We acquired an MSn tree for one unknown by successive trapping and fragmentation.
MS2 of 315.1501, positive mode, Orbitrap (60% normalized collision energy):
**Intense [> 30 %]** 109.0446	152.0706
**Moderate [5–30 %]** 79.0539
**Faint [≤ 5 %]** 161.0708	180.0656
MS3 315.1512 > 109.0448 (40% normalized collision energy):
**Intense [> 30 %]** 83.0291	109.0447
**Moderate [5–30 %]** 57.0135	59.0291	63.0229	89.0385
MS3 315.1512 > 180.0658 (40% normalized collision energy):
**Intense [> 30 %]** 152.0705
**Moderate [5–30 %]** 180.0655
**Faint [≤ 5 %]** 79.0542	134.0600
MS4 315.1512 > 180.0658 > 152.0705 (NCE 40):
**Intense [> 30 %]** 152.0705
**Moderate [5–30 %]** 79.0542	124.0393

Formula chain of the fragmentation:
C18H20FN2O2+ -(C11H14N2O2)-> C7H6F+
Adduct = [M+H]+
Formula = C18H19FN2O2
Smiles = CC(Cc1ccccc1F)NC(=O)c1cc2c(cn1)OCCC2
